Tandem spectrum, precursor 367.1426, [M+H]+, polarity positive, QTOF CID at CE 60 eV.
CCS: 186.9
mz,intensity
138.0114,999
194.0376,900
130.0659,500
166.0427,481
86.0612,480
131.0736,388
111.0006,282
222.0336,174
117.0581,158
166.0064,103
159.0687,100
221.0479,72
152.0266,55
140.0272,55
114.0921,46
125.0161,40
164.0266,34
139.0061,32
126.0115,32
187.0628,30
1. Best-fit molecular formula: C18H23ClN2O4
2. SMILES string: COCCC1COCCN1C(=O)C1CCN(c2ccc(Cl)cc2)C1=O
